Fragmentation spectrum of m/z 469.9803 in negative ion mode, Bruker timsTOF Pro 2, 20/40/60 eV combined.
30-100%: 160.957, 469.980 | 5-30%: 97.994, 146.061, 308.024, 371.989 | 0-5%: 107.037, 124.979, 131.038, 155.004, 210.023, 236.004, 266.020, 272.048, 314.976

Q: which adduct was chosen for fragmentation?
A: [M-H]-
Q: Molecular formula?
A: C18H15Cl2N3O4S2
Q: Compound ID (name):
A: 2-(2,4-dichlorophenoxy)-N-{4-[(1,3-thiazol-2-yl)sulfamoyl]phenyl}propanamide
Q: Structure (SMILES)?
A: CC(Oc1ccc(Cl)cc1Cl)C(=O)Nc1ccc(S(=O)(=O)Nc2nccs2)cc1
